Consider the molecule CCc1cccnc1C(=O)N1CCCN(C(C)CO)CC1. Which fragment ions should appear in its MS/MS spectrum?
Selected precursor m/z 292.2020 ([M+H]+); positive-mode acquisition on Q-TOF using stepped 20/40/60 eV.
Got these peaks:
1) 77.039,0.08
2) 78.034,0.13
3) 79.054,0.06
4) 106.065,0.83
5) 116.107,0.07
6) 133.076,0.09
7) 134.060,0.13
8) 163.087,0.12
9) 177.103,0.07
10) 191.119,0.25
11) 217.134,0.04
12) 292.203,1.00
